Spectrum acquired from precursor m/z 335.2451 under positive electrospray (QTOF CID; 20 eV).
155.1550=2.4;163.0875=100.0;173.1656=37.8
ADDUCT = [M+H]+
FORMULA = C18H30N4O2
PRECURSOR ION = C18H31N4O2+
SMILES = Cc1cc(C)c(NC(=O)N2CCN(CC(C)(C)O)C(C)C2)c(C)n1
